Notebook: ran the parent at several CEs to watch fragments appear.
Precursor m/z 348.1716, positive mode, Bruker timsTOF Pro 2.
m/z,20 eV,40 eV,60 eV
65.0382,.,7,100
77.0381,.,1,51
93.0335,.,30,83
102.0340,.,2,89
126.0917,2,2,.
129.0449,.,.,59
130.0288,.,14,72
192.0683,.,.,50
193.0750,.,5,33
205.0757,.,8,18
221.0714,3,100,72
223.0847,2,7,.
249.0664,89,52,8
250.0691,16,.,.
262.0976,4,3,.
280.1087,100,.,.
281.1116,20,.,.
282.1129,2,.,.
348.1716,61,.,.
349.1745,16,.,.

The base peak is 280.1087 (C16H14N3O2+) when the collision energy is low and 65.0382 (C5H5+) when it is high.
Question: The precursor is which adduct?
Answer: [M+H]+
Question: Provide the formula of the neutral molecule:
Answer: C21H21N3O2
Question: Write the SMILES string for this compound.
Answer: CN(C(=O)c1nn(-c2ccccc2)c(=O)c2ccccc12)C1CCCC1
